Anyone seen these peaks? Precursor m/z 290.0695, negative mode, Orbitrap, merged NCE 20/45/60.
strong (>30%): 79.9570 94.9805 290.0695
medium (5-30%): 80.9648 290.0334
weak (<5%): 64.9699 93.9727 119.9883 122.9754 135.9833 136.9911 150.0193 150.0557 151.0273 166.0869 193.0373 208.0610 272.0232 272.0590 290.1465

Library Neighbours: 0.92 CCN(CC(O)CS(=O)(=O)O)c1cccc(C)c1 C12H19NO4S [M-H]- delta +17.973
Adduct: [M-H]-
Candidate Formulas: C10H12F3N5S (+0.8 ppm), C12H18FNO2S2 (+1.6 ppm), C11H17NO6S (-3.0 ppm), C11H14FNO7 (+4.6 ppm); 21 CHNOPSFCl formulas within 5 ppm
Formula: C11H17NO6S
Fragments: 94.9805 CH3O3S-, 80.9648 HO3S-, 79.9570 O3S-
Diagnostic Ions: 79.9570 = SO3 radical anion
Smiles: O=S(=O)(O)CC(O)CNc1cc(OC)cc(OC)c1
Name: 3-((3,5-Dimethoxyphenyl)amino)-2-hydroxypropane-1-sulfonic acid
